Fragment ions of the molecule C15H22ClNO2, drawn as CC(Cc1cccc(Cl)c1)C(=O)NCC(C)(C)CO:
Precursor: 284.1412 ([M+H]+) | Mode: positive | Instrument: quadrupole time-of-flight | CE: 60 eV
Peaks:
strong (>30%): 125.016
medium (5-30%): 99.000 89.039
CCS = 162.8
